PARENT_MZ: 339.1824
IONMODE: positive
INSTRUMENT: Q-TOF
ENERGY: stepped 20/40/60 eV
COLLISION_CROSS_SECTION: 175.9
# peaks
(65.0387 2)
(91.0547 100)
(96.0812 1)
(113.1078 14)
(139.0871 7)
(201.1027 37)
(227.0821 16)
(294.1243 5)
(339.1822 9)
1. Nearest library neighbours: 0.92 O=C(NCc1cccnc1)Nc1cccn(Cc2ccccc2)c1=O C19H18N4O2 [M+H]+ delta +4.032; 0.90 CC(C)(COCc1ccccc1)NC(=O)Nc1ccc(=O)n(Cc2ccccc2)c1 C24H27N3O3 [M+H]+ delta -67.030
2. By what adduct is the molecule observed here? [M+H]+
3. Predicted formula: C19H22N4O2
4. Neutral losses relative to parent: C2H7N (dimethylamine or ethylamine) to 294.1243
5. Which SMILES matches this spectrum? CN(C)CC#CCNC(=O)Nc1cccn(Cc2ccccc2)c1=O
6. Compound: 1-(1-benzyl-2-oxo-1,2-dihydropyridin-3-yl)-3-[4-(dimethylamino)but-2-yn-1-yl]urea
